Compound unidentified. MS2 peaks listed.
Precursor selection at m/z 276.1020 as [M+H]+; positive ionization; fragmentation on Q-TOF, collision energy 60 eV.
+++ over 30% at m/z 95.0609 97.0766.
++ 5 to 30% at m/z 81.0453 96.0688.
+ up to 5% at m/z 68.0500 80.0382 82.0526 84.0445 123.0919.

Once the [M+H]+ adduct is accounted for, M = 276.1020 - 1.0073 = 275.0947 Da.
There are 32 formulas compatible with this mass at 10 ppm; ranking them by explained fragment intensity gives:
C8H11F2N7O2 +1.8 ppm, 100%
C11H13N7S -2.1 ppm, 100%
C10H17N3O4S +2.7 ppm, 100%
C13H14ClN5 +3.5 ppm, 100%
C11H10FN7O +6.0 ppm, 100%
Coverage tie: C10H17N3O4S and C11H13N7S. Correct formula C10H17N3O4S, mass error +2.7 ppm, RDBE 4.
Sub-formulas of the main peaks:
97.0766 C5H9N2+, loss of C5H9NO4S
96.0688 C5H8N2+, loss of C5H10NO4S
95.0609 C5H7N2+, loss of C5H11NO4S
81.0453 C4H5N2+, loss of C6H13NO4S
68.0500 C4H6N+, loss of C6H12N2O4S
Cleavage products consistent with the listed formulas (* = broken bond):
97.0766 *c1c(C)cnn1C
96.0688 *c1c(C)cnn1C
95.0609 *c1c(C)cnn1C
68.0500 *NC(*)C(C)C
Formula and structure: C10H17N3O4S; Cc1cnn(C)c1S(=O)(=O)NC(C(=O)O)C(C)C
